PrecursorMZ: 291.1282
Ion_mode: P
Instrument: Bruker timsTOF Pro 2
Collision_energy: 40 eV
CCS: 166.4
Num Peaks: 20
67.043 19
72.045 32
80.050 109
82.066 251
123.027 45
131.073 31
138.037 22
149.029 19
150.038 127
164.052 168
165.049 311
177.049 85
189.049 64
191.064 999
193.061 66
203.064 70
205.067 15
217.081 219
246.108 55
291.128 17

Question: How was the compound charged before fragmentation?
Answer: [M+H]+
Question: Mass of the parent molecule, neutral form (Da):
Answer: 290.1201
Question: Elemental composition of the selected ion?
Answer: C14H19N4OS+
Question: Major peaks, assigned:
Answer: 217.081 C12H13N2S+, 191.064 C10H11N2S+, 165.049 C8H9N2S+, 150.038 C8H8NS+, 82.066 C5H8N+
Question: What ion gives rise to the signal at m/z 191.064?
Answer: C10H11N2S+
Question: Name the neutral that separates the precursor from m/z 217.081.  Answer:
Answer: C2H6N2O
Question: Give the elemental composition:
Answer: C14H18N4OS
Question: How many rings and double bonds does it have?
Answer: 8
Question: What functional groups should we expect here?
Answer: amide; tertiary amine; aniline nitrogen; benzene ring; piperazine; thiazole
Question: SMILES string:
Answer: Cc1cccc2nc(N3CCN(CC(N)=O)CC3)sc12
